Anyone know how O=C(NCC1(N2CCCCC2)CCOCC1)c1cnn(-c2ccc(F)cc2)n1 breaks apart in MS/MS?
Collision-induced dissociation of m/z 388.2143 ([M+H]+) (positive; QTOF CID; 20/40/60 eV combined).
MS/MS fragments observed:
86.097 (rel. 255) C5H12N+
97.066 (rel. 184) C6H9O+
107.030 (rel. 23)
134.041 (rel. 46)
135.036 (rel. 47)
190.042 (rel. 643) C9H5FN3O+
207.068 (rel. 27) C9H8FN4O+
273.116 (rel. 146) C14H14FN4O+
285.115 (rel. 32) C15H14FN4O+
303.126 (rel. 270) C15H16FN4O2+
388.215 (rel. 999) C20H27FN5O2+
